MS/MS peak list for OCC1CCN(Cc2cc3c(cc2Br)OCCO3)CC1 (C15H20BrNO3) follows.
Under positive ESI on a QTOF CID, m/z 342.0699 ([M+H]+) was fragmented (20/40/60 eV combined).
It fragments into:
mass: 91.0548,92.0626,154.9495,182.9443,198.9756,200.9550,208.9600,226.9713,342.0704
RelativeIntensity: 3,3,6,3,5,16,2,100,32
CCS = 167.0
